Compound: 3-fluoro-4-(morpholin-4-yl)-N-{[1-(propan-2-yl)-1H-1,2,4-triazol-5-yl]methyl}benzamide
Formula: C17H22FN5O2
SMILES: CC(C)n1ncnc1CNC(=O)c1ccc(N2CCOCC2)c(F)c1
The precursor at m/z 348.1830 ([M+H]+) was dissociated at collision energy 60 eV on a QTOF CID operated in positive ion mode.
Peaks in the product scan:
208.0778 100 C11H11FNO2+
109.0450 39 C7H6F+
136.0561 21 C8H7FN+
122.0408 21 C7H5FN+
180.0824 20 C10H11FNO+
124.0565 17 C7H7FN+
116.0496 12 C8H6N+
136.0324 11
135.0484 10 C8H6FN+
164.0510 10 C9H7FNO+
138.0718 9 C8H9FN+
152.0877 9 C9H11FN+
Ion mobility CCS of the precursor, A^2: 191.0
